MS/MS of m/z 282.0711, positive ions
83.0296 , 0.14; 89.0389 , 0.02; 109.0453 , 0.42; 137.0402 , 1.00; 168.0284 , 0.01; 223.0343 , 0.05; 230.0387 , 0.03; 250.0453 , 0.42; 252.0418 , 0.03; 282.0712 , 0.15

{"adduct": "[M+H]+", "formula": "C12H12FN3O2S", "name": "2-fluoro-N-[3-(methoxymethyl)-1,2,4-thiadiazol-5-yl]-5-methylbenzamide", "smiles": "COCc1nsc(NC(=O)c2cc(C)ccc2F)n1", "instrument": "Bruker timsTOF Pro 2", "collision_energy": "stepped 20/40/60 eV", "ccs": "157.7"}
